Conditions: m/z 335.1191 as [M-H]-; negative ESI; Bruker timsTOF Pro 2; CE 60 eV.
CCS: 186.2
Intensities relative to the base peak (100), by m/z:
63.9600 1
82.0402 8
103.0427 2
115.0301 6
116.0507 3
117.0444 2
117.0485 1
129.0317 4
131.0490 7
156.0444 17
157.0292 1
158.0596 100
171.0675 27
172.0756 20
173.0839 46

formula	C15H20N4O3S
smiles	C(C1CCCCO1)S(=O)(=O)Nc1cccc(-c2ncn(C)n2)c1
